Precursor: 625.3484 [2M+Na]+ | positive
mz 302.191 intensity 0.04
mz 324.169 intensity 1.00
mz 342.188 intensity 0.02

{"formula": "C17H23N3O2", "instrument": "Bruker timsTOF Pro 2", "collision_energy": "40 eV", "ccs": "242.7"}
